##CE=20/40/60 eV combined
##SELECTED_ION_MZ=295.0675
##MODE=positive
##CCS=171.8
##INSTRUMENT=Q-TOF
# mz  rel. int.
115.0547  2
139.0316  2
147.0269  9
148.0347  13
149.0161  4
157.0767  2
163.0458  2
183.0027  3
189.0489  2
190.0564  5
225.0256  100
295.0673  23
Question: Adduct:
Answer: [M+H]+
Question: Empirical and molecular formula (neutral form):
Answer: C14H15ClN2OS
Question: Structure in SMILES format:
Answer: Cc1sc(NC(=O)C(C)C)nc1-c1ccc(Cl)cc1
Question: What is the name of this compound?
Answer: N-[4-(4-chlorophenyl)-5-methyl-1,3-thiazol-2-yl]-2-methylpropanamide
